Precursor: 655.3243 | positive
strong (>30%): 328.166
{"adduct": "[2M+H]+", "formula": "C18H21N3O3", "fragments": "328.166 C18H22N3O3+", "instrument": "Bruker timsTOF Pro 2", "collision_energy": "20 eV", "ccs": "243.3"}
